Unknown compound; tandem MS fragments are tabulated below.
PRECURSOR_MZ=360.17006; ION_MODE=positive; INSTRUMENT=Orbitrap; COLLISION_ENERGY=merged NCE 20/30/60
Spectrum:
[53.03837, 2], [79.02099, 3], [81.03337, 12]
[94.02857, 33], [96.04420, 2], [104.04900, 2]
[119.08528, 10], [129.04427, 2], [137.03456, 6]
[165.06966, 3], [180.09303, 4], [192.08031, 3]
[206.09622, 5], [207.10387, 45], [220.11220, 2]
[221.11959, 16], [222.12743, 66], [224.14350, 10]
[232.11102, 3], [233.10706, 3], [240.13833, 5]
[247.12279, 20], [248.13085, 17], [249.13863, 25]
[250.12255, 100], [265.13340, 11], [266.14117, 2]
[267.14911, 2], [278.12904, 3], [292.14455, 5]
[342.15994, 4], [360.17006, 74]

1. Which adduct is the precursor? [M+H]+
2. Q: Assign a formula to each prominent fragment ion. 250.12255 C17H16NO+, 222.12743 C16H16N+, 207.10387 C15H13N+
3. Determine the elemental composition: C22H21N3O2
4. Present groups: amide; aniline nitrogen; benzene ring; furan
5. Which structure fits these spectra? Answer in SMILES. Cc1cc2c(cc1C)CN(c1cccc(C(=O)NN=Cc3ccco3)c1)C2
